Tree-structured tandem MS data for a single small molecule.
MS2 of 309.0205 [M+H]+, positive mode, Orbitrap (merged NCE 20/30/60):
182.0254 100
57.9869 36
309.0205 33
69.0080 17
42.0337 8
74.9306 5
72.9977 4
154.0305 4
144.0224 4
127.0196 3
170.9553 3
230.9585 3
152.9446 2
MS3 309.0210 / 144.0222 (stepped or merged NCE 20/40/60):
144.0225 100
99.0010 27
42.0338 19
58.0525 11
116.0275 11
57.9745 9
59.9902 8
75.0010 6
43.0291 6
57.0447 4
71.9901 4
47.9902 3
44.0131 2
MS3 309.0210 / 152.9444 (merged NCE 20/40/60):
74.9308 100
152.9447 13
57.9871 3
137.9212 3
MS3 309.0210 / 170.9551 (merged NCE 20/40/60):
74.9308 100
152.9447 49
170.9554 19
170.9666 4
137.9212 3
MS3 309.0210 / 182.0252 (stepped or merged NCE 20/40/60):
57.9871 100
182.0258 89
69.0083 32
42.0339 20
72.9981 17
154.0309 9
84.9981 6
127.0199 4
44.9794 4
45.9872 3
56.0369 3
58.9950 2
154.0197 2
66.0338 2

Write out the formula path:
C12H10ClN4O2S+, minus C6H4ClO gives C6H6N4OS+
1. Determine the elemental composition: C12H9ClN4O2S
2. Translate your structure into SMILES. Cc1nnc2sc(COc3ccccc3Cl)nn2c1=O
3. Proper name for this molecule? 7-[(2-chlorophenoxy)methyl]-3-methyl-4H-[1,3,4]thiadiazolo[2,3-c][1,2,4]triazin-4-one
